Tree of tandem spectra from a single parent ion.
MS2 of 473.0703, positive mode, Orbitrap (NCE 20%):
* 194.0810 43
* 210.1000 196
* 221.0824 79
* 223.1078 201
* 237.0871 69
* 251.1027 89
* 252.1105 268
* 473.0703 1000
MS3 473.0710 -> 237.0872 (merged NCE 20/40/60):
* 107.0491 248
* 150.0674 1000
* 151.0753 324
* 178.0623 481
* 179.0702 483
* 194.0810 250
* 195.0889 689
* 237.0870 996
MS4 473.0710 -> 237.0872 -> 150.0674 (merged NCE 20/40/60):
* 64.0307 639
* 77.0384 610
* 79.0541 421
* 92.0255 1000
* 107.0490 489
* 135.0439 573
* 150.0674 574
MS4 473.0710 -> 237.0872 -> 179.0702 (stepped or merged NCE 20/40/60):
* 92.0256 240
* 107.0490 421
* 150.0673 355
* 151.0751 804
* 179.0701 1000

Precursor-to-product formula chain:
C22H22BrN2O5+ -(C11H9BrO)-> C11H13N2O4+ -(C2H3N2O2)-> C9H10O2+
C22H22BrN2O5+ -(C11H9BrO)-> C11H13N2O4+ -(CH2N2O)-> C10H11O3+
Adduct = [M+H]+
Formula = C22H21BrN2O5
Name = 2-[(1-bromo-2-naphthyl)oxy]-N'-(2,4,5-trimethoxybenzylidene)acetohydrazide
Smiles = COc1cc(OC)c(OC)cc1C=NNC(=O)COc1ccc2ccccc2c1Br
